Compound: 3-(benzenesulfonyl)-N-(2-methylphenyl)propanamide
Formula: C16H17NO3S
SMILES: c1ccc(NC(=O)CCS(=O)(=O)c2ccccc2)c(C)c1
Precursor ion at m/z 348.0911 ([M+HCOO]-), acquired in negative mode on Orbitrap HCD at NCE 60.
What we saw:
m/z 44.998/10%; 63.962/24%; 93.035/8%; 141.002/100%.
